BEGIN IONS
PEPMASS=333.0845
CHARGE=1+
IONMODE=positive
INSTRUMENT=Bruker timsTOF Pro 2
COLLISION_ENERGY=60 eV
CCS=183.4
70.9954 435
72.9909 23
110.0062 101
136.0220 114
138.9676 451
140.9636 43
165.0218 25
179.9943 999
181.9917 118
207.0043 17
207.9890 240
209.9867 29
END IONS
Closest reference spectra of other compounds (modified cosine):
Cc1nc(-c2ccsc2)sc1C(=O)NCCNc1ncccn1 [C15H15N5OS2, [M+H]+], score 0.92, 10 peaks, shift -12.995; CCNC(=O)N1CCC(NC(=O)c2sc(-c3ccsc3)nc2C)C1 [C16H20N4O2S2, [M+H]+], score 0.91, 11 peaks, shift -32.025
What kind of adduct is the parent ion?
[M+H]+
Candidate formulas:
C15H16N4OS2 (+2.0 ppm), C20H13FN2S (-3.4 ppm), C12H17F4O4P (-8.5 ppm), C13H16O10 (+8.7 ppm), C19H18ClFS (-8.9 ppm); 92 CHNOPSFCl formulas within 10 ppm
What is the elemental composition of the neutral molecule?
C15H16N4OS2
Give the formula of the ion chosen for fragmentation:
C15H17N4OS2+
For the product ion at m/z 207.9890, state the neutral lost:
C6H11N3
Suggested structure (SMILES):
Cc1nc(-c2ccsc2)sc1C(=O)NC(C)Cn1ccnc1
